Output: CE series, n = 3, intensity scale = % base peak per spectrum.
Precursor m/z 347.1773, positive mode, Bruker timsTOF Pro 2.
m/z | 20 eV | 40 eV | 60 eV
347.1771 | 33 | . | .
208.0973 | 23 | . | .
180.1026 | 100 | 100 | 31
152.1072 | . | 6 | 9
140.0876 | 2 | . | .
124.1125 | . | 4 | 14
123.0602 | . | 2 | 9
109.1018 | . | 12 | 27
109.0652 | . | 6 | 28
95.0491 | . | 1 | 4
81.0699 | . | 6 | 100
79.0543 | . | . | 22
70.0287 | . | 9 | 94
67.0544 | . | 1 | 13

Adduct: [M+H]+
Formula: C19H23FN2O3
Name: (2S)-2-(1,3-dioxo-octahydro-1H-isoindol-2-yl)-N-[2-(3-fluorophenyl)ethyl]propanamide
Smiles: CC(C(=O)NCCc1cccc(F)c1)N1C(=O)C2CCCCC2C1=O
